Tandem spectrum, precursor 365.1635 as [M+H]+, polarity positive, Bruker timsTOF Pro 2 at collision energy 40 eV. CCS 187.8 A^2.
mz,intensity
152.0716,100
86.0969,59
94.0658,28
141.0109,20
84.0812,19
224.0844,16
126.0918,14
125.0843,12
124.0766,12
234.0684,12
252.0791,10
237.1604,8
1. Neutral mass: 364.1554
2. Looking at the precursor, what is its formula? C19H26ClN2O3+
3. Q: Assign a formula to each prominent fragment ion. 152.0716 C8H10NO2+; 94.0658 C6H8N+; 86.0969 C5H12N+
4. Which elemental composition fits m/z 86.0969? C5H12N+
5. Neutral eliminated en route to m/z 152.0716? C11H16ClNO
6. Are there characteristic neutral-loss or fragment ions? 84.0812 = tetrahydropyridinium (piperidine type)
7. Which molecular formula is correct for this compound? C19H25ClN2O3
8. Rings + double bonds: 8
9. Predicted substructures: amide, benzene ring, piperidine, aryl chloride
10. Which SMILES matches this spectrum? O=C(COc1ccc(Cl)cc1)N1CCC(C(=O)N2CCCCC2)CC1
